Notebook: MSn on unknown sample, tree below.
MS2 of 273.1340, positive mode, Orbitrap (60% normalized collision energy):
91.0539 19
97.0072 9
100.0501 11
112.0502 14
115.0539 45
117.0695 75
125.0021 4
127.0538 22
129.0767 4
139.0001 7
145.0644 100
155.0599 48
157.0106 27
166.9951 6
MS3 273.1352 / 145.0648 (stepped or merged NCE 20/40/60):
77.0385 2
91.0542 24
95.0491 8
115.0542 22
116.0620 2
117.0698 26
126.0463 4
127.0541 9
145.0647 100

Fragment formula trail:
C14H17N4O2+, minus C4H8N4O gives C10H9O+
ADDUCT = [M+H]+
FORMULA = C14H16N4O2
SMILES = c1(C2CC2C(=O)NCCc2n[nH]c(=O)[nH]2)ccccc1
